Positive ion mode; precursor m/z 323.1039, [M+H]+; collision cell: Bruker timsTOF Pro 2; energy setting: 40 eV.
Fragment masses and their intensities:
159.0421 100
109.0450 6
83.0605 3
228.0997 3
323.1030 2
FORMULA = C13H17F3N2O2S
FRAGMENTS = 159.0421 C8H6F3+; 109.0450 C7H6F+; 83.0605 C4H7N2+
NAME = N-(1-{[4-(trifluoromethyl)phenyl]methyl}pyrrolidin-3-yl)methanesulfonamide
SMILES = CS(=O)(=O)NC1CCN(Cc2ccc(C(F)(F)F)cc2)C1
